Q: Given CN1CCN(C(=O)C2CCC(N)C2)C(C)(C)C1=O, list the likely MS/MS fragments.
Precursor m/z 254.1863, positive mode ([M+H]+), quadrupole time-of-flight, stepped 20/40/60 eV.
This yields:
strong (>30%): 84.0808 [C5H10N+] 112.0759 [C6H10NO+] 143.1183 [C7H15N2O+] 254.1864 [C13H24N3O2+]
medium (5-30%): 65.0403 [C5H5+] 67.0555 [C5H7+] 72.0804 [C4H10N+] 86.0595 [C4H8NO+] 115.1239 [C6H15N2+] 170.0758
weak (<5%): 69.0696 [C5H9+] 77.0374 [C6H5+] 95.0468 100.0767 [C5H10NO+] 113.0733 [C5H9N2O+] 152.1082 [C9H14NO+] 156.0651 159.0764
CCS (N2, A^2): 162.4
